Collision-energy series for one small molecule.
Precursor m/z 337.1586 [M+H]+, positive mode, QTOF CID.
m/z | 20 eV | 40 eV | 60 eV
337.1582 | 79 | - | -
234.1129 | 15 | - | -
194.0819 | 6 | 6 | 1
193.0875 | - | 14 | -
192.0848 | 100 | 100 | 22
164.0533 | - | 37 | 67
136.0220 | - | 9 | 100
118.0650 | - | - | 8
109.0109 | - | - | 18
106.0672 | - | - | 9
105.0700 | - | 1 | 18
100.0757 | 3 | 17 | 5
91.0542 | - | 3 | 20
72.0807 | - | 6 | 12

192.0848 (C11H14NS+) dominates at low energy and 136.0220 (C7H6NS+) at high energy.
1. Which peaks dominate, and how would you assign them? 234.1129 C13H16NO3+; 192.0848 C11H14NS+; 164.0533 C9H10NS+; 136.0220 C7H6NS+; 105.0700 C8H9+; 100.0757 C5H10NO+; 91.0542 C7H7+; 72.0807 C4H10N+
2. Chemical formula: C17H24N2O3S
3. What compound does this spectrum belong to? (propylcarbamoyl)methyl 2-phenyl-2-(thiomorpholin-4-yl)acetate
4. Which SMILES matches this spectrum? CCCNC(=O)COC(=O)C(c1ccccc1)N1CCSCC1
